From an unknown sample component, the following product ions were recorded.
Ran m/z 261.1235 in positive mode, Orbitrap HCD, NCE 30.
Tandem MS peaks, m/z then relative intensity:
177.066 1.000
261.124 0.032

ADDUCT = [M+H]+
FORMULA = C14H16N2O3
RDBE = 8
SMILES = COc1ccc2c(=O)n(CC3(O)CCC3)cnc2c1
